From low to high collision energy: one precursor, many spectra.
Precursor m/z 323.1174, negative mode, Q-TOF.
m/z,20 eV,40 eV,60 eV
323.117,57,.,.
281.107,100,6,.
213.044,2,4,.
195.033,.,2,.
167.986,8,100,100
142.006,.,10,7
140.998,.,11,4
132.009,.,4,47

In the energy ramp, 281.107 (C14H18ClN2O2-) starts as the base peak and 167.986 (C7H3ClNO2-) ends as it.
{"adduct": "[M-H]-", "fragments": "281.107 C14H18ClN2O2-; 167.986 C7H3ClNO2-; 132.009 C7H2NO2-", "formula": "C16H21ClN2O3", "smiles": "CC(=O)N(C)CC(=O)Nc1cc(Cl)ccc1OCC1CCC1"}
